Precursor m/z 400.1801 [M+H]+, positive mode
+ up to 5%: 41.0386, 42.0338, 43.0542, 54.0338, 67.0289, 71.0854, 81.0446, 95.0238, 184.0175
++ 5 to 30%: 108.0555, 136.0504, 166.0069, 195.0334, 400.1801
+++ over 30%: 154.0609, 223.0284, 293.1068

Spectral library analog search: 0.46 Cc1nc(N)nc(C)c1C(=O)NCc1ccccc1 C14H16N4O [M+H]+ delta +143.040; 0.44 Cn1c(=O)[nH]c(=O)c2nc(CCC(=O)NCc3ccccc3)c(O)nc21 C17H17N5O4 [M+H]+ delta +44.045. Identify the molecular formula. C20H25N5O2S. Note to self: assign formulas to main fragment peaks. 293.1068 C13H17N4O2S+, 223.0284 C8H7N4O2S+, 195.0334 C7H7N4OS+, 166.0069 C6H4N3OS+, 43.0542 C3H7+, 42.0338 C2H4N+. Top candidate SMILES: CC(C)CCn1c(SCC(=O)N(C)c2ccccc2)nc2cn(C)nc2c1=O. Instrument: Orbitrap ID-X, MSn scans merged into one pseudo-MS2. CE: NCE 15/20/40/60 merged.
